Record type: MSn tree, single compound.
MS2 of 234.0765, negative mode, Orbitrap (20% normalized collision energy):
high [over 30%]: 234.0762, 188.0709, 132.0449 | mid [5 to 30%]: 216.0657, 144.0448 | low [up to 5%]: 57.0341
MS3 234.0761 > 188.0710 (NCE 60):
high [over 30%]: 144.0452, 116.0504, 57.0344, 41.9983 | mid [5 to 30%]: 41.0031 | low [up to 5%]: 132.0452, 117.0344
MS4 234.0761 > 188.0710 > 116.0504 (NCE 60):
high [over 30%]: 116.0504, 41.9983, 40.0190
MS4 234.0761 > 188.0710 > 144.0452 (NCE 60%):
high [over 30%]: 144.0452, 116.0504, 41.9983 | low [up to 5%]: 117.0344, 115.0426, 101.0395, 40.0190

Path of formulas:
C12H12NO4- -(CH2O2)-> C11H10NO2- -(C3H4O2)-> C8H6N-
C12H12NO4- -(CH2O2)-> C11H10NO2- -(C2H4O)-> C9H6NO-
- How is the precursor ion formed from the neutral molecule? [M-H]-
- Molecular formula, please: C12H13NO4
- Which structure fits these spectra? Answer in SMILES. CC(O)(CN1Cc2ccccc2C1=O)C(=O)O
